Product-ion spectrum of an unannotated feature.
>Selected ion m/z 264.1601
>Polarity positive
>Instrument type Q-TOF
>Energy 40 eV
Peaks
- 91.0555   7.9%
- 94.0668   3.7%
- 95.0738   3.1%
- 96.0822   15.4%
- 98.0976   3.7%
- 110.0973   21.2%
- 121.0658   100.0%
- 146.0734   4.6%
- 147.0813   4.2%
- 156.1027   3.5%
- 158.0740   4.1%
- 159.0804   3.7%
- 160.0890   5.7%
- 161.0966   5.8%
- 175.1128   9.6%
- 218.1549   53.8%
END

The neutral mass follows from [M+H]+ as 264.1601 - 1.0073 = 263.1528 Da.
Formula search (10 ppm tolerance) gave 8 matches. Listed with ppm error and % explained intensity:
C12H22FNO4 -1.8 ppm, 45%
C15H21NO3 +2.6 ppm, 99%
C9H22N5O2P +6.5 ppm, 57%
C13H18FN5 -6.8 ppm, 54%
C8H18FN7O2 +8.4 ppm, 60%
The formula C15H21NO3 best accounts for the observed fragments, at +2.6 ppm and RDBE 6.
Sub-formulas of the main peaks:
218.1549 C14H20NO+, loss of formic acid (or H2O + CO) (CH2O2)
175.1128 C12H15O+, loss of C3H7NO2
161.0966 C11H13O+, loss of C4H9NO2
121.0658 C8H9O+, loss of C7H13NO2; methoxybenzyl
110.0973 C7H12N+, loss of C8H10O3
96.0822 C6H10N+, loss of C9H12O3
91.0555 C7H7+, loss of C8H15NO3; benzyl/tropylium
Which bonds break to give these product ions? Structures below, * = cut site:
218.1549 *CN1CCC(Cc2ccc(OC)cc2)CC1
121.0658 *Cc1ccc(OC)cc1
110.0973 *CC1CCN(C*)CC1
91.0555 *Cc1ccc(*)cc1
Record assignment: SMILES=COc1ccc(CC2CCN(CC(=O)O)CC2)cc1; formula=C15H21NO3
